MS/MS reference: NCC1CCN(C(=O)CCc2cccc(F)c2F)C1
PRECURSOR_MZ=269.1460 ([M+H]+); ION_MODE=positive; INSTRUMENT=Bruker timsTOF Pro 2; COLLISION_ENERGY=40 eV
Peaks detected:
ProductMz,I,Annotation
84.0811,0.55,C5H10N+
91.0546,0.04,C7H7+
101.0388,0.16,C8H5+
101.1079,0.28,C5H13N2+
121.0455,0.16,
127.0359,0.12,C7H5F2+
129.0453,0.03,
139.0357,0.03,C8H5F2+
141.0518,1.00,C8H7F2+
Collision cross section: 154.5
